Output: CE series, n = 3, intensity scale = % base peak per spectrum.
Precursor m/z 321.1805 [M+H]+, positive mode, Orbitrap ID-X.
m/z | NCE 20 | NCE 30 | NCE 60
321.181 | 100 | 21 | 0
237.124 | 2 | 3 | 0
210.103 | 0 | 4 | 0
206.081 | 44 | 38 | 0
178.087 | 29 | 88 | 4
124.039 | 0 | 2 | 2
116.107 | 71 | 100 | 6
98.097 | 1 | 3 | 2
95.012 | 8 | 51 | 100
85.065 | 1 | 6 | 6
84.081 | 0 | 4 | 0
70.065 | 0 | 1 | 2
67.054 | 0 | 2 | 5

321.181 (C17H25N2O4+) dominates at low energy and 95.012 (C5H3O2+) at high energy.
Question: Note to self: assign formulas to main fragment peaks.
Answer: 206.081 C11H12NO3+, 178.087 C10H12NO2+, 116.107 C6H14NO+, 95.012 C5H3O2+
Question: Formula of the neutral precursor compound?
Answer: C17H24N2O4
Question: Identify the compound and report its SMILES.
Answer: CN(CC1CCCO1)C(=O)C1CCN(C(=O)c2ccoc2)CC1
